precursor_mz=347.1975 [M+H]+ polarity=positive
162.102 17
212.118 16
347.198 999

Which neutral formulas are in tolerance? C20H22N6 (-1.1 ppm), C11H28ClFN6O3 (+2.0 ppm), C17H31O5P (-2.0 ppm), C10H28FN6O4P (+2.5 ppm); 19 CHNOPSFCl formulas within 5 ppm
Top-ranked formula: C20H22N6
Detected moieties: benzene ring; piperazine; pyrimidine
SMILES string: Cc1nc2ccccc2nc1N1CCN(c2ncnc3c2CCC3)CC1
MS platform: Orbitrap ID-X
Which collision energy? NCE 20%
